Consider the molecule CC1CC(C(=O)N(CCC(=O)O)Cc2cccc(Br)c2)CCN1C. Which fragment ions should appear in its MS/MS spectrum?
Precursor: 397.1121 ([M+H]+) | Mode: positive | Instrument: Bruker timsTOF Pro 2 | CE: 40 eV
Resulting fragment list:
strong (>30%): 140.1073 [C8H14NO+]
medium (5-30%): 112.1127 [C7H14N+] 83.0859 [C6H11+] 168.9644 [C7H6Br+] 397.1115 [C18H26BrN2O3+]
weak (<5%): 158.1179 [C8H16NO2+]
Ion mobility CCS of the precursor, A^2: 183.8
